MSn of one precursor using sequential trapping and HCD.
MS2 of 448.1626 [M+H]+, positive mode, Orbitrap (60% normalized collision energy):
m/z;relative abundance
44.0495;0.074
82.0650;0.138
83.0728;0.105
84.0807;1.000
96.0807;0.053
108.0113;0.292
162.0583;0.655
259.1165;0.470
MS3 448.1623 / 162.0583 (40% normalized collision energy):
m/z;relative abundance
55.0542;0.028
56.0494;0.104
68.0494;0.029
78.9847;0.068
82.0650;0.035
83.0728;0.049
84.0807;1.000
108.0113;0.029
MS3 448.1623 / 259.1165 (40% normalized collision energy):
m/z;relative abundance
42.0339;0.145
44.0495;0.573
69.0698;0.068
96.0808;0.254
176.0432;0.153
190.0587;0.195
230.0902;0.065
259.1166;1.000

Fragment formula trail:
C18H25F3N5O3S+, minus C12H13F3N4O gives C6H12NO2S+
C18H25F3N5O3S+, minus C7H11NO3S gives C11H14F3N4+
{"formula": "C18H24F3N5O3S", "smiles": "CS(=O)(=O)N1CCC(C(=O)N2CC3CN(c4nccc(C(F)(F)F)n4)CC3C2)CC1"}
